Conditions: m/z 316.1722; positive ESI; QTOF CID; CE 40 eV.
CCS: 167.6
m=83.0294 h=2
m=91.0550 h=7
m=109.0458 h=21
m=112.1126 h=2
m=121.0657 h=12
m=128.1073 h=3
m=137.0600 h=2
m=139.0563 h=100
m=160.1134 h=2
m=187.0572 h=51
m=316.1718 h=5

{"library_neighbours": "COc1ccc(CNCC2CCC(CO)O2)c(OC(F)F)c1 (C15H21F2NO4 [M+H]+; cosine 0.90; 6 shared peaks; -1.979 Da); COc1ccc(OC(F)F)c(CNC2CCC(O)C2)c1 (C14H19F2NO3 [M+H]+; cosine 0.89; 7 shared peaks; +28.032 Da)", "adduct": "[M+H]+", "neutral_mass": "315.1646", "formula": "C16H23F2NO3", "precursor_ion": "C16H24F2NO3+", "fragments": "187.0572 C9H9F2O2+", "rdbe": "5", "smiles": "C(O)C1(C)CCCN(Cc2cc(OC)ccc2OC(F)F)C1", "name": "(1-{[2-(difluoromethoxy)-5-methoxyphenyl]methyl}-3-methylpiperidin-3-yl)methanol"}
